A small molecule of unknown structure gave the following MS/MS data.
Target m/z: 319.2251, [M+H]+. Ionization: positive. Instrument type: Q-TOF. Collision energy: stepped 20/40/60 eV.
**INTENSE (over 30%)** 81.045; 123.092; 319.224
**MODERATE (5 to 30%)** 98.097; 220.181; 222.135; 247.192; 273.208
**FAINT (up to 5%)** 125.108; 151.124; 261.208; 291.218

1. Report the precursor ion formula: C16H27N6O+
2. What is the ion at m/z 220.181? C13H22N3+
3. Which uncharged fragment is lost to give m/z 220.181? C3H5N3O
4. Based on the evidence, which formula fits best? C16H26N6O
5. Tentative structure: CC(C)n1ccc(CNC2CCCCC2n2cc(CO)nn2)n1
